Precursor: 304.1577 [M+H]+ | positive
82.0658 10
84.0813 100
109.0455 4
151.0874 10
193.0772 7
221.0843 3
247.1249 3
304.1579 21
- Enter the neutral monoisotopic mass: 303.1495
- Formulas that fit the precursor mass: C15H18FN5O (+2.9 ppm), C16H27Cl2N (-5.4 ppm), C18H17N5 (+6.7 ppm); 20 CHNOPSFCl formulas within 10 ppm
- What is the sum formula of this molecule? C15H18FN5O
- Give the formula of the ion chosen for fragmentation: C15H19FN5O+
- What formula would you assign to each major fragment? 109.0455 C7H6F+; 84.0813 C5H10N+; 82.0658 C5H8N+
- What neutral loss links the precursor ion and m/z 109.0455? C8H13N5O
- Best-matching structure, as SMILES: O=C(NCc1ccccc1F)c1cn(C2CCNCC2)nn1
- MS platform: Bruker timsTOF Pro 2
- Which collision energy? 20 eV
- Collision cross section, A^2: 184.7
